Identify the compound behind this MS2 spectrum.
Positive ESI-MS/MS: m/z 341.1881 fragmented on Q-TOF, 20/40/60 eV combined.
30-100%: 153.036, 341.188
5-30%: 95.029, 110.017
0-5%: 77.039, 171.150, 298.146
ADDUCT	[M+H]+
FORMULA	C17H25FN2O4
SMILES	CCOCC(O)CN1CCN(C(=O)c2ccc(OC)cc2F)CC1
NAME	1-ethoxy-3-[4-(2-fluoro-4-methoxybenzoyl)piperazin-1-yl]propan-2-ol
